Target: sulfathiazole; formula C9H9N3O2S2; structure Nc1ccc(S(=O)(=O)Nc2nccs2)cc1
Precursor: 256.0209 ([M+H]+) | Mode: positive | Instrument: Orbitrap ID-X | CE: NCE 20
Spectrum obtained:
92.0495 65 C6H6N+
101.0168 47 C3H5N2S+
108.0443 110
156.0112 999 C6H6NO2S+
256.0207 161 C9H10N3O2S2+
